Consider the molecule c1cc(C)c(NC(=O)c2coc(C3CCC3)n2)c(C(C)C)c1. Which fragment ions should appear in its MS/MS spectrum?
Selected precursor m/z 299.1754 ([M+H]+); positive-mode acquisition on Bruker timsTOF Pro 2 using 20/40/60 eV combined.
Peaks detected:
299.176 42
257.129 100
239.119 6
211.088 3
168.067 8
158.097 6
150.056 88
122.061 7
122.024 4
94.066 4
CCS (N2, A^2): 175.0
